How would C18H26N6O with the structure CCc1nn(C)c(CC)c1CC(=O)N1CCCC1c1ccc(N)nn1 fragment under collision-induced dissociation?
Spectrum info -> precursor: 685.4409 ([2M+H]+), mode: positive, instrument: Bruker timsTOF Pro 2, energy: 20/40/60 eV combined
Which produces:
Dominant (above 30% of base peak): 343.224 [C18H27N6O+]. Intermediate (5-30%): 148.087 [C8H10N3+]; 151.123 [C9H15N2+]; 165.114 [C8H13N4+]. Minor (below 5%): 96.056 [C4H6N3+].
CCS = 257.6
